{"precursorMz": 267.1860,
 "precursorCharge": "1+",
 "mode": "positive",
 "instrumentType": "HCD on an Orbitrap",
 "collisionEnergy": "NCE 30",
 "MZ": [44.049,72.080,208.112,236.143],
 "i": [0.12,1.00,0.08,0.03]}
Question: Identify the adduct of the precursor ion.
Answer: [M+H]+
Question: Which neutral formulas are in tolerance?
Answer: C18H22N2 (+1.6 ppm), C15H23FN2O (-2.7 ppm), C8H20F2N8 (+3.1 ppm), C10H26N4O2S (+4.0 ppm)
Question: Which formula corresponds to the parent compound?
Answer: C18H22N2
Question: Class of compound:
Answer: Organoheterocyclic compounds > Benzazepines > Dibenzazepines
Question: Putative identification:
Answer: desipramine
Question: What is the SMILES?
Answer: c1ccc2c(c1)CCc1ccccc1N2CCCNC
